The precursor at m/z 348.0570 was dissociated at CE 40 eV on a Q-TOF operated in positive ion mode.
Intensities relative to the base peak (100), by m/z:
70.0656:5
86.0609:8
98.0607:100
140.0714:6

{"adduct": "[M+H]+", "precursor_ion": "C16H15ClN3O2S+", "formula": "C16H14ClN3O2S", "rdbe": "11", "smiles": "O=C1CCCN1CCc1nc(-c2sc3ccccc3c2Cl)no1"}
